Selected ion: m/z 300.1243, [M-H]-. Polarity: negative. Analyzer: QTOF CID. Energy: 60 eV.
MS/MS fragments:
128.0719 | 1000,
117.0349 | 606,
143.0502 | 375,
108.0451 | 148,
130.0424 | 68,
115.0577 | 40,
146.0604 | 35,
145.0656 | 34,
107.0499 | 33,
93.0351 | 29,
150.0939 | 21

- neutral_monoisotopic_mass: 301.1314
- Ion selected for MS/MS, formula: C17H18NO4-
- Exercise: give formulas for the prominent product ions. 143.0502 C10H7O-; 130.0424 C9H6O-; 128.0719 C6H10NO2-; 117.0349 C8H5O-; 108.0451 C6H6NO-
- State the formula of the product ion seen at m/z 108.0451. C6H6NO-
- From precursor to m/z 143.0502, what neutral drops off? C7H11NO3
- Chemical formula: C17H19NO4
- What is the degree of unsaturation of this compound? 9
- Which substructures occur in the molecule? carboxylic acid, amide, benzene ring, piperidine, furan
- Elucidated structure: O=C(O)C1CCCCN1C(=O)CCc1cc2ccccc2o1
